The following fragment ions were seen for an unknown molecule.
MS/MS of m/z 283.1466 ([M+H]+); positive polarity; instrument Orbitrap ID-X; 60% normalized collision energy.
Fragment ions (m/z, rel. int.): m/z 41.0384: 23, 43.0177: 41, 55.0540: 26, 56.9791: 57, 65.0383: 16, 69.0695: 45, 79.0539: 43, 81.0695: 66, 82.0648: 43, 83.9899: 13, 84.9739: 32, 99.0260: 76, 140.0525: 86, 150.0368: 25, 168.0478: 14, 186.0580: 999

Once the [M+H]+ adduct is accounted for, M = 283.1466 - 1.0073 = 282.1393 Da.
Within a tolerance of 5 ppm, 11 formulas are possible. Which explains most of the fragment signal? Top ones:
C9H23ClN6S -0.1 ppm, 86%
C7H19FN8OS +2.4 ppm, 38%
C14H22N2O2S -3.1 ppm, 100%
C12H16F2N6 -4.0 ppm, 79%
Discriminating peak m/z 43.0177: C14H22N2O2S explains as C2H3O+; C9H23ClN6S has no candidate.
In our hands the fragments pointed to C14H22N2O2S: -3.1 ppm, RDBE 5.
Proposed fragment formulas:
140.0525 C7H10NS+, loss of C7H13NO2
82.0648 C5H8N+, loss of C9H15NO2S
81.0695 C6H9+, loss of C8H14N2O2S
79.0539 C6H7+, loss of C8H16N2O2S
69.0695 C5H9+, loss of C9H14N2O2S
43.0177 C2H3O+, loss of C12H20N2OS
Portions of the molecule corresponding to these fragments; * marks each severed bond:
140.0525 *c1csc(CC(C)C)n1
Note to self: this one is CC(C)Cc1nc(C(=O)NC2(C)CCOCC2)cs1, C14H22N2O2S.
